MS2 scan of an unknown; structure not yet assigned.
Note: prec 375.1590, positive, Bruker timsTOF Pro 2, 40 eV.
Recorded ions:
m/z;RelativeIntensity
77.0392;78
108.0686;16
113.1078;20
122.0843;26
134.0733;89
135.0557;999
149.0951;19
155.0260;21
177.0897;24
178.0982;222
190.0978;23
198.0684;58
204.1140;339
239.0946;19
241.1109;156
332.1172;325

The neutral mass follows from [M+H]+ as 375.1590 - 1.0073 = 374.1517 Da.
Mass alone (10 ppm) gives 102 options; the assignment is C19H23ClN4O2, error +2.1 ppm, RDBE 10.
Subformula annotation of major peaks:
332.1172 C17H19ClN3O2+, loss of C2H5N
241.1109 C12H18ClN2O+, loss of C7H6N2O
204.1140 C11H14N3O+, loss of C8H10ClNO
198.0684 C10H13ClNO+, loss of C9H11N3O
178.0982 C9H12N3O+, loss of C10H12ClNO
135.0557 C7H7N2O+, loss of C12H17ClN2O
77.0392 C6H5+, loss of C13H19ClN4O2; phenyl
Assign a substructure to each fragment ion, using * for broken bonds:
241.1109 *N1CCN(CCOc2ccc(Cl)cc2)CC1
204.1140 *CCN(CC*)C(=O)c1cc(C2CC2)[nH]n1
135.0557 *C(=O)c1cc(C2CC2)[nH]n1
77.0392 *c1ccc(*)cc1
Candidate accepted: O=C(c1cc(C2CC2)[nH]n1)N1CCN(CCOc2ccc(Cl)cc2)CC1, C19H23ClN4O2.
